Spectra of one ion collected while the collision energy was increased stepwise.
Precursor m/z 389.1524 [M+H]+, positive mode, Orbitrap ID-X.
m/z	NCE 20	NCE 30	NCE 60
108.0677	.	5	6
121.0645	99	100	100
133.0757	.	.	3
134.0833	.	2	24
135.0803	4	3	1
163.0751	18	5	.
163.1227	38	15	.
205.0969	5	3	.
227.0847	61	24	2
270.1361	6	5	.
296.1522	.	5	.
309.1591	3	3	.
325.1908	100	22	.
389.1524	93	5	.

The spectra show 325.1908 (C20H25N2O2+) as the strongest signal at low energy, with 121.0645 (C8H9O+) taking its place at high energy.
Question: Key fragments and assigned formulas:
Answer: 325.1908 C20H25N2O2+; 227.0847 C10H15N2O2S+; 163.1227 C10H15N2+; 163.0751 C10H11O2+; 134.0833 C8H10N2+; 121.0645 C8H9O+
Question: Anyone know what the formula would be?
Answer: C20H24N2O4S
Question: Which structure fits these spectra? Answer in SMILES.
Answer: COc1ccc(CCC(=O)Nc2ccc(N3CCCCS3(=O)=O)cc2)cc1
